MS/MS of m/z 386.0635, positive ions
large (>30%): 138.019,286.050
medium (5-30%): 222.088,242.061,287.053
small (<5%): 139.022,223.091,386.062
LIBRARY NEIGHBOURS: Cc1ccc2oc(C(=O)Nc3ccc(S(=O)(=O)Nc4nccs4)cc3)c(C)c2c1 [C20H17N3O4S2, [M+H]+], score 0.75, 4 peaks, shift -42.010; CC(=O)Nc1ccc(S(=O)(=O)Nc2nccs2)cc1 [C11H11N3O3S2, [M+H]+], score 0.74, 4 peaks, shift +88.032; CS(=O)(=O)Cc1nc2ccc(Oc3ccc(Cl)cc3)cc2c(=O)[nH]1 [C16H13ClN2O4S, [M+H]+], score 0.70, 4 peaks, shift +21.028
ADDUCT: [M+H]+
FORMULA: C12H14F3N3O6S
GROUPS: amide, sulfonamide, carbamate, piperazine, furan, trifluoromethyl
NAME: 2,2,2-trifluoroethyl 4-[(5-carbamoylfuran-2-yl)sulfonyl]piperazine-1-carboxylate
SMILES: NC(=O)c1ccc(S(=O)(=O)N2CCN(C(=O)OCC(F)(F)F)CC2)o1
INSTRUMENT: Bruker timsTOF Pro 2
COLLISION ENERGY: 20 eV
CCS: 170.1
